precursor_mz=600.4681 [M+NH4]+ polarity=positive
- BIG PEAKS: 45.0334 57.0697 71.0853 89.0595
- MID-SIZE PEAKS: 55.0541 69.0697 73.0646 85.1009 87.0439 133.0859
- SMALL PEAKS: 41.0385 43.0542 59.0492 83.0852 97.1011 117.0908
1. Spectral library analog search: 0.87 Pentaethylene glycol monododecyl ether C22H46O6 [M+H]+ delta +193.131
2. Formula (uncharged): C30H62O10
3. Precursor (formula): C30H66NO10+
4. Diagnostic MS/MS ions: 57.0697 = butyl cation
5. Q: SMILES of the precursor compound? CCCCCCCCCCCCOCCOCCOCCOCCOCCOCCOCCOCCOCCO
6. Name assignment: Polidocanol
7. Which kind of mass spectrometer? Orbitrap ID-X
8. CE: NCE 60
